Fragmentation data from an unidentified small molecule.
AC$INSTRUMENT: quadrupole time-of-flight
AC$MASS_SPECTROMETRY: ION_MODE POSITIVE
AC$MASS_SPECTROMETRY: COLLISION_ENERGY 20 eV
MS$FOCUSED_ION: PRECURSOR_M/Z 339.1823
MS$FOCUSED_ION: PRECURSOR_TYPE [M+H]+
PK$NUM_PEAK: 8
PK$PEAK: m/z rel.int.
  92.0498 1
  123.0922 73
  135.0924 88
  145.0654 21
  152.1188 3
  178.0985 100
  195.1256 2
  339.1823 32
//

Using [M+H]+, the arithmetic 339.1823 - 1.0073 gives 338.1750 Da for M.
Of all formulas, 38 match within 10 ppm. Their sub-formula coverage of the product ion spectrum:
C12H22N10S +0.2 ppm, 100%
C19H22N4O2 +2.2 ppm, 100%
C14H23ClN8 +4.7 ppm, 100%
C14H20F2N8 -8.5 ppm, 100%
C17H21F3N4 +9.4 ppm, 100%
Equal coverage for C19H22N4O2 and C12H22N10S in the MS/MS; the formula we report is C19H22N4O2 (+2.2 ppm, RDBE 11).
Assigned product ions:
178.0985 C9H12N3O+, loss of C10H11NO
145.0654 C10H9O+, loss of C9H14N4O
135.0924 C8H11N2+, loss of C11H12N2O2
123.0922 C7H11N2+, loss of C12H12N2O2
We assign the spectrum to 3-[(1S)-1-(1-benzofuran-2-yl)ethyl]-1-{[2-(dimethylamino)pyridin-3-yl]methyl}urea, formula C19H22N4O2, SMILES CC(NC(=O)NCc1cccnc1N(C)C)c1cc2ccccc2o1.
Note: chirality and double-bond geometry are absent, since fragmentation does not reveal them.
